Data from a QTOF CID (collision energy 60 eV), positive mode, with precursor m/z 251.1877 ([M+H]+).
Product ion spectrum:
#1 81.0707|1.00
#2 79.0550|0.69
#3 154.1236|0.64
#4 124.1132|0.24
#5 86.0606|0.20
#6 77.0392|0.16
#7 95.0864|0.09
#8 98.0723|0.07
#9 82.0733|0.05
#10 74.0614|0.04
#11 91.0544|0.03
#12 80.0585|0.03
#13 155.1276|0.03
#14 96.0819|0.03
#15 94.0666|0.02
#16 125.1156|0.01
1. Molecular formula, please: C13H22N4O
2. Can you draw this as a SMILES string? Cc1nnc(CN2CCOC3(CCCC3)C2)n1C
